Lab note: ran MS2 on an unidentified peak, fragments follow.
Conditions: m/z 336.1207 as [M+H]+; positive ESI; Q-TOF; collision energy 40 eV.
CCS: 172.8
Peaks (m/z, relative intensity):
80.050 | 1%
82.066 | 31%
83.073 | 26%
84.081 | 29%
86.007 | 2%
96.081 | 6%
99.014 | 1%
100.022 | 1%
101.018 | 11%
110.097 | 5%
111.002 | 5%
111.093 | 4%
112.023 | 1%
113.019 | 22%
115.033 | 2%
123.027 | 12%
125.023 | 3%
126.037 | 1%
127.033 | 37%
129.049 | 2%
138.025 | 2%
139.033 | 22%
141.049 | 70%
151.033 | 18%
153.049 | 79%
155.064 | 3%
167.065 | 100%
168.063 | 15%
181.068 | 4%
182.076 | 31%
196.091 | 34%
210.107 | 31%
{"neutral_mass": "335.1126", "precursor_ion": "C16H22N3OS2+", "fragments": "196.091 C9H14N3S+, 167.065 C8H11N2S+, 153.049 C7H9N2S+, 141.049 C6H9N2S+, 127.033 C5H7N2S+", "formula": "C16H21N3OS2", "rdbe": "8", "groups": "tertiary amine, aniline nitrogen, benzene ring, thiazole", "smiles": "O=S(CCN1CCCN(c2nccs2)CC1)c1ccccc1"}
